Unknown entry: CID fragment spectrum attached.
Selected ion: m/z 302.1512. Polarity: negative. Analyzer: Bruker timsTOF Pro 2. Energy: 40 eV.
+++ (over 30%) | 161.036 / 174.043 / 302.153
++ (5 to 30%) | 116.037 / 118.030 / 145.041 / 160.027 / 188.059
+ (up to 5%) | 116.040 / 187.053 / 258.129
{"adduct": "[M-H]-", "formula": "C16H21N3O3", "groups": "alcohol, aniline nitrogen, benzene ring, pyrimidine", "smiles": "O=c1c2ccccc2nc(NCC2CCCCO2)n1CCO", "name": "3-(2-hydroxyethyl)-2-{[(oxan-2-yl)methyl]amino}-3,4-dihydroquinazolin-4-one"}
